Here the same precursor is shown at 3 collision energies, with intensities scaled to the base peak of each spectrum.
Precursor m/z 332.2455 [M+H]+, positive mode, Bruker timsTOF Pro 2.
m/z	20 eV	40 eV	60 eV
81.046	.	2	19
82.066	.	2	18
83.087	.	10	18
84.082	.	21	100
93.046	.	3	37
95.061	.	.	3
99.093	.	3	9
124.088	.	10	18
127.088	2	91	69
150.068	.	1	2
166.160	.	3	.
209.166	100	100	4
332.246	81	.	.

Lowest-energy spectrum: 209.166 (C12H21N2O+) on top. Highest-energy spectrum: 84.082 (C5H10N+) on top.
{"fragments": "209.166 C12H21N2O+; 127.088 C6H11N2O+; 124.088 C6H10N3+; 93.046 C5H5N2+; 84.082 C5H10N+; 83.087 C6H11+; 82.066 C5H8N+; 81.046 C4H5N2+", "formula": "C18H29N5O", "smiles": "CN(Cc1cnccn1)C(=O)NCC1CCCN1C1CCCCC1", "name": "3-[(1-cyclohexylpyrrolidin-2-yl)methyl]-1-methyl-1-[(pyrazin-2-yl)methyl]urea"}
